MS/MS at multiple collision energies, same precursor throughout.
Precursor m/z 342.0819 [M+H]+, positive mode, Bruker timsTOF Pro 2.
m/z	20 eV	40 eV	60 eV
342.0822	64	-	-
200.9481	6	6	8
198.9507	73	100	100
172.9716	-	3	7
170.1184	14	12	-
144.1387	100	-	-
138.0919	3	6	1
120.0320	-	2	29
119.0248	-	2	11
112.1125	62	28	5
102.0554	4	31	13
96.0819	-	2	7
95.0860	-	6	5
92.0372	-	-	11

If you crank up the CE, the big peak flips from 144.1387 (C8H18NO+) to 198.9507 (C6H4BrN2O+).
Q: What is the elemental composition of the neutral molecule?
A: C14H20BrN3O2
Q: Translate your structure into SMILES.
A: COC1(C)CCCN(C(=O)Nc2ccncc2Br)CC1
